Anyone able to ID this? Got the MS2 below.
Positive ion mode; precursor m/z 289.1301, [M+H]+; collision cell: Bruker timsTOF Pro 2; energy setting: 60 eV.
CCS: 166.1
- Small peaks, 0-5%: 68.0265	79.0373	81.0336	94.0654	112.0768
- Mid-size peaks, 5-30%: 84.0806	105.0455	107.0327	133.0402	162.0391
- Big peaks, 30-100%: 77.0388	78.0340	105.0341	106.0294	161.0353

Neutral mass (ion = [M+H]+): 289.1301 - 1.0073 = 288.1228 Da.
There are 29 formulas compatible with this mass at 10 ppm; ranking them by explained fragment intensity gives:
C14H16N4O3 +2.0 ppm, 98%
C9H17ClN8O +5.0 ppm, 91%
C12H13FN8 -6.6 ppm, 79%
C11H17FN4O4 -1.9 ppm, 78%
The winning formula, C14H16N4O3, shows a +2.0 ppm deviation and RDBE 9.
Subformula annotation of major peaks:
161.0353 C8H5N2O2+, loss of C6H12N2O
133.0402 C7H5N2O+, loss of C7H12N2O2
112.0768 C6H10NO+, loss of C8H7N3O2
105.0455 C6H5N2+, loss of C8H12N2O3
84.0806 C5H10N+, loss of C9H7N3O3; tetrahydropyridinium (piperidine type)
78.0340 C5H4N+, loss of C9H13N3O3
77.0388 C6H5+, loss of C8H12N4O3
Pieces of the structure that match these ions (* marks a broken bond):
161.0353 *C(=O)c1cc(-c2ccco2)[nH]n1
133.0402 *c1cc(-c2ccco2)[nH]n1
84.0806 *C1CCN(*)CC1
Conclusion: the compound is c1(C(=O)N2CCC(C(N)=O)CC2)cc(-c2ccco2)[nH]n1, formula C14H16N4O3.
